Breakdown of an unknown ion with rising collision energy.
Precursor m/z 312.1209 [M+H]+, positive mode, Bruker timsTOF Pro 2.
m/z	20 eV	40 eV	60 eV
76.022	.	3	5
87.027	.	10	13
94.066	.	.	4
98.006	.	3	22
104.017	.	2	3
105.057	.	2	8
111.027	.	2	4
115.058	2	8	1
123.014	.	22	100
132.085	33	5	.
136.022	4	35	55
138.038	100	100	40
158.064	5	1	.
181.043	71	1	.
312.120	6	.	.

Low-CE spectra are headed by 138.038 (C7H8NS+); high-CE spectra are headed by 123.014 (C6H5NS+).
What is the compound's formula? C14H21N3OS2. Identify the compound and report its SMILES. CC1SCCN(C(=O)NC(c2nccs2)C2CC2)C1C. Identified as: N-[cyclopropyl(1,3-thiazol-2-yl)methyl]-2,3-dimethylthiomorpholine-4-carboxamide.
